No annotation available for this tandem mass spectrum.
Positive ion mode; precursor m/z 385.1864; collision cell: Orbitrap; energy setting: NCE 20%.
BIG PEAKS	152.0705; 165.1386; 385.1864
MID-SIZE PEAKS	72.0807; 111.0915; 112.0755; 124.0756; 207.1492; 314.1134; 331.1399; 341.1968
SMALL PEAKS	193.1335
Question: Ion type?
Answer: [M+H]+
Question: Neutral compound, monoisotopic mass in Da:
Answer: 384.1798
Question: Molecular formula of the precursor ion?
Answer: C20H25N4O4+
Question: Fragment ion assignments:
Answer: 314.1134 C16H16N3O4+; 207.1492 C12H19N2O+; 165.1386 C10H17N2+; 152.0705 C8H10NO2+; 124.0756 C7H10NO+; 112.0755 C6H10NO+; 111.0915 C6H11N2+; 72.0807 C4H10N+
Question: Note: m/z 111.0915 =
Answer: C6H11N2+
Question: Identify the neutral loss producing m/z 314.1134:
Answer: C4H9N
Question: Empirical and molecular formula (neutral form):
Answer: C20H24N4O4
Question: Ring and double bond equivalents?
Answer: 11
Question: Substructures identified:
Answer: amide, benzene ring, piperidine
Question: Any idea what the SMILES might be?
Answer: O=C(NCC1CC1)C1CCCN(C(=O)Cn2nc(-c3ccccc3)oc2=O)C1
